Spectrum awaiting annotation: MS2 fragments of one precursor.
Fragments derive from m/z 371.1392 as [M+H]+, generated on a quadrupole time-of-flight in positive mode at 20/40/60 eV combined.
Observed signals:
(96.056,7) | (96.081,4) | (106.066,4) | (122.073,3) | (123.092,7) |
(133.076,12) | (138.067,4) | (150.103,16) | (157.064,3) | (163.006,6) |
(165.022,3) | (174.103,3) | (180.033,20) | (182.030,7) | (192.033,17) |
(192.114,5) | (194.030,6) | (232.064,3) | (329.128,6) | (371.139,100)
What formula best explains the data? C18H19ClN6O. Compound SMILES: CC(=O)Nc1c[nH]nc1C1CCCN(c2ncnc3cc(Cl)ccc23)C1.
